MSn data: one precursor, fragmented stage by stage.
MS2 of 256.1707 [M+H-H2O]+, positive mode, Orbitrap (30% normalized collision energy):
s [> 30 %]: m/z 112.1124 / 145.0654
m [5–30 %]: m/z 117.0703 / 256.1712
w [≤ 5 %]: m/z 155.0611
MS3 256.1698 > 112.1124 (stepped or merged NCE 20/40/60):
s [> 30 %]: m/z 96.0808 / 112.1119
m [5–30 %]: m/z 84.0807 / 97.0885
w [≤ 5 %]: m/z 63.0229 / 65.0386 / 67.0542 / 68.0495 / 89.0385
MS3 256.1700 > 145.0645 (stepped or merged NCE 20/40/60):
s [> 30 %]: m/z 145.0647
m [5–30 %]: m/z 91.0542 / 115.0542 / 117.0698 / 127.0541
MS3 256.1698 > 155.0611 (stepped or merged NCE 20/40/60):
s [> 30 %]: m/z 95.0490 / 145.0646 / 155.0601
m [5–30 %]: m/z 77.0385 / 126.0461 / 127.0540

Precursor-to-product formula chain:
C17H22NO+ -(C10H8O)-> C7H14N+
C17H22NO+ -(C7H13N)-> C10H9O+
- Chemical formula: C17H23NO2
- Report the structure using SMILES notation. CC(C)(O)C1CCCN1C(=O)C1CC1c1ccccc1
